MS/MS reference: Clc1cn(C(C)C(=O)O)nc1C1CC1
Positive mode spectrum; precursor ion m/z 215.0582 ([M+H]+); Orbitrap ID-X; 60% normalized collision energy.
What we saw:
medium [5-30%]	41.0385, 53.0384, 65.0383, 79.0539, 80.0492, 87.9945, 93.0444, 95.0489, 102.0103, 105.0444, 106.0649, 114.0102, 119.0601, 133.0161, 133.0757, 169.0526
tall [>30%]	67.0414, 115.0055, 129.0211, 141.0211
